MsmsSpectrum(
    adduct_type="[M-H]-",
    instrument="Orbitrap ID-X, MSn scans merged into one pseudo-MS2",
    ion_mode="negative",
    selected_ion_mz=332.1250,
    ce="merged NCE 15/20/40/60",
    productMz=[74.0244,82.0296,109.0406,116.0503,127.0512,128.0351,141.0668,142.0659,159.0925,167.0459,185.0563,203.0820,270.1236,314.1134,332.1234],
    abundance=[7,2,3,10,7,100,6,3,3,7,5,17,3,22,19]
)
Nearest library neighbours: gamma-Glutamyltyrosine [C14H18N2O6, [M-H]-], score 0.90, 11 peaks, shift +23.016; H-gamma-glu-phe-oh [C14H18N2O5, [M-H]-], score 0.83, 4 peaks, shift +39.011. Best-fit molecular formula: C16H19N3O5. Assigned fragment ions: 314.1134 C16H16N3O4-, 203.0820 C11H11N2O2-, 128.0351 C5H6NO3-. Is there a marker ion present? 74.0244 = glycinate. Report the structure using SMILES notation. NC(CCC(=O)NC(Cc1c[nH]c2ccccc12)C(=O)O)C(=O)O. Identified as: Bestim.
